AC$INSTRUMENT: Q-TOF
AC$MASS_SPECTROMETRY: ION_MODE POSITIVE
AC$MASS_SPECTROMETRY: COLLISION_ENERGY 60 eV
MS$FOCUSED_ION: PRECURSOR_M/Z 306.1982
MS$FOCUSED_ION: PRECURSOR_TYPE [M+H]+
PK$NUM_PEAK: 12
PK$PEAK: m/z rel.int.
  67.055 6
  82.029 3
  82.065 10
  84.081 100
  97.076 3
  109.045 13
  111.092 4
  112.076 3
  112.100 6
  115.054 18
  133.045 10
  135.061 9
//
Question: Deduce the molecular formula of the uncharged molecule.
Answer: C17H24FN3O
Question: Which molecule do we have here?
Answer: 3-(dimethylamino)-N-[2-(4-fluorophenyl)cyclopropyl]piperidine-1-carboxamide
Question: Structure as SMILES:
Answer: Fc1ccc(C2CC2NC(=O)N2CCCC(N(C)C)C2)cc1
